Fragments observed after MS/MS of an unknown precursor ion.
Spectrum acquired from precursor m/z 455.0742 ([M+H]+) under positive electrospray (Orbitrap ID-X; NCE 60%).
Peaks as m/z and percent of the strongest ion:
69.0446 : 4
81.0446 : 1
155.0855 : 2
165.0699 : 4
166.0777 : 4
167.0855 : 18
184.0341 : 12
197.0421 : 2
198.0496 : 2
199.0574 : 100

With [M+H]+ as the ion type, we get M = 455.0742 - 1.0073 = 454.0669.
214 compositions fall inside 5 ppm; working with C24H20Cl2N2OS (-0.9 ppm; RDBE 15).
Annotated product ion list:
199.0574 C13H11S+, loss of C11H10Cl2N2O
184.0341 C12H8S+, loss of C12H13Cl2N2O
69.0446 C3H5N2+, loss of C21H16Cl2OS
Rough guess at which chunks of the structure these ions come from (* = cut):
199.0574 *Cc1ccc(Sc2ccccc2)cc1
184.0341 *c1ccc(Sc2ccccc2)cc1
69.0446 *n1ccnc1
What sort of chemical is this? Thioethers / Aryl thioethers
Which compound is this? Fenticonazole, C24H20Cl2N2OS, SMILES Clc1ccc(C(Cn2ccnc2)OCc2ccc(Sc3ccccc3)cc2)c(Cl)c1.
